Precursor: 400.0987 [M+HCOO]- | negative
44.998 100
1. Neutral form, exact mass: 355.1009
2. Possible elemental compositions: C10H21F3NO7P (-0.8 ppm), C17H22ClNO3S (-1.1 ppm), C11H23ClN5O2PS (+1.8 ppm), C14H20ClF2NO5 (+1.9 ppm), C10H22ClN7OS2 (-3.0 ppm); 47 CHNOPSFCl formulas within 5 ppm
3. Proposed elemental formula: C17H22ClNO3S
4. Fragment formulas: 44.998 CHO2-
5. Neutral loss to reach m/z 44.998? C17H22ClNO3S
6. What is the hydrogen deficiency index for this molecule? 7
7. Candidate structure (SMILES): COC(=O)CCCCC1SCC(NC(=O)c2ccccc2)C1Cl
8. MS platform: Orbitrap ID-X
9. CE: NCE 20
